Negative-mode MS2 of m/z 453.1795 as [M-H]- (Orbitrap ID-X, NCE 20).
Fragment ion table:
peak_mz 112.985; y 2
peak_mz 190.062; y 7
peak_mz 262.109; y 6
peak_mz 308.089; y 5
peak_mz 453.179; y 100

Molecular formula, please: C24H22N8O2. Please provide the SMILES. O=C(NCCC1CN(c2ncnc3[nH]ncc23)c2ccccc21)c1ccc2[nH]c(=O)n(C)c2c1.
